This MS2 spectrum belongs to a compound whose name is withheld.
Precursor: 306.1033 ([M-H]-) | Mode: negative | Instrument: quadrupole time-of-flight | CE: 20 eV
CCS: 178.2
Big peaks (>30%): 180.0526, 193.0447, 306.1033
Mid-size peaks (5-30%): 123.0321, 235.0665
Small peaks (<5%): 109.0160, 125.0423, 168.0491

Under [M-H]-, neutral M equals 306.1033 + 1.0073 = 307.1106 Da.
Formula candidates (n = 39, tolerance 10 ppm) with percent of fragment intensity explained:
C13H17N5O2S +0.9 ppm, 100%
C8H12F3N9O -3.6 ppm, 100%
C8H18ClN9S +3.7 ppm, 100%
Explained-intensity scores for C13H17N5O2S and C8H12F3N9O are indistinguishable; the molecular formula is C13H17N5O2S (+0.9 ppm, RDBE 8).
Reading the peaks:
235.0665 C10H11N4OS-, loss of C3H5NO
180.0526 C6H6N5O2-, loss of C7H10S
125.0423 C7H9S-, loss of C6H7N5O2
123.0321 C4H3N4O-, loss of C9H13NOS
Fragment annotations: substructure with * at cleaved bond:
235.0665 *n1cnc(NC(=O)c2ccc(C(C)C)s2)n1
180.0526 *C(=O)Nc1ncn(CC(=O)NC)n1
125.0423 *c1ccc(C(C)C)s1
What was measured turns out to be N(C(=O)c1ccc(C(C)C)s1)c1ncn(CC(=O)NC)n1, i.e. C13H17N5O2S.
